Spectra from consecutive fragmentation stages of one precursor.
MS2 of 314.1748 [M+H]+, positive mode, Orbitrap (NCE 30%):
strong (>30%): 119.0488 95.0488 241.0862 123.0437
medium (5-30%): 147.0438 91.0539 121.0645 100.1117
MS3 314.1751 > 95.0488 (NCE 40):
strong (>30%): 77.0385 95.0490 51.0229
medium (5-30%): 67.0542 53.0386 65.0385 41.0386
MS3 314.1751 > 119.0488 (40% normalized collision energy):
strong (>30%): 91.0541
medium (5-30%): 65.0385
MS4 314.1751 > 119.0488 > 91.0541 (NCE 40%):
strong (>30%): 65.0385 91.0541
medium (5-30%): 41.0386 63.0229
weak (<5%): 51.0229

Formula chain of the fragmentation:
C19H24NO3+ -(C13H17NO2)-> C6H7O+
C19H24NO3+ -(C11H17NO2)-> C8H7O+ -(CO)-> C7H7+
{"formula": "C19H23NO3", "smiles": "CCN(CC)C(=O)c1ccccc1OCCOc1ccccc1"}
